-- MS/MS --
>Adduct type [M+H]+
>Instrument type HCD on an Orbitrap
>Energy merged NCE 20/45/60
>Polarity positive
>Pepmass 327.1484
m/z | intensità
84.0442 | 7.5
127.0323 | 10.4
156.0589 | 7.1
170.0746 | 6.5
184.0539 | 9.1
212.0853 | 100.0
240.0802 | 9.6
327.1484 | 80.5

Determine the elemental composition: C14H22N4O3S. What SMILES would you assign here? CC(C)c1nnc(N2CCOC(C(=O)N3CCOCC3)C2)s1. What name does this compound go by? 2-(morpholine-4-carbonyl)-4-[5-(propan-2-yl)-1,3,4-thiadiazol-2-yl]morpholine.
